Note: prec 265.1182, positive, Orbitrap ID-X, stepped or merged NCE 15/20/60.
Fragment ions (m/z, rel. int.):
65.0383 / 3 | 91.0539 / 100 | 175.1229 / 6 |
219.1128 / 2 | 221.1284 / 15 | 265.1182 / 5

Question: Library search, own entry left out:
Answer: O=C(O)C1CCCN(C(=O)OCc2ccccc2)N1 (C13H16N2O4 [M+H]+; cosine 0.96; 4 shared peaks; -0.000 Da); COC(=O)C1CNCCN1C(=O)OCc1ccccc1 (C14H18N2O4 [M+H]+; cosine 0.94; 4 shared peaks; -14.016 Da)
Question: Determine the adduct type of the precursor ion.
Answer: [M+H]+
Question: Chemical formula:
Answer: C13H16N2O4
Question: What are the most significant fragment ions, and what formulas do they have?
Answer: 221.1284 C12H17N2O2+, 175.1229 C11H15N2+, 91.0539 C7H7+
Question: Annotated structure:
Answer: O=C(O)C1CN(C(=O)OCc2ccccc2)CCN1
